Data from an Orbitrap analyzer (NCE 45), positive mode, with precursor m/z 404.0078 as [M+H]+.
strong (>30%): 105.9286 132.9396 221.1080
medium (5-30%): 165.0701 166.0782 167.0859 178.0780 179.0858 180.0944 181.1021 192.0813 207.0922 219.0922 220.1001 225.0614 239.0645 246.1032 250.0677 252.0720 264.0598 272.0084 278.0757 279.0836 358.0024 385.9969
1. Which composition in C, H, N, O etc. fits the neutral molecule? C17H14BrN3O2S
2. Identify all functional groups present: carboxylic acid, thioether, benzene ring, aryl bromide
3. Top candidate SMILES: O=C(O)CSc1nnc(Br)n1-c1ccc(C2CC2)c2ccccc12
4. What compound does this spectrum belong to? Lesinurad
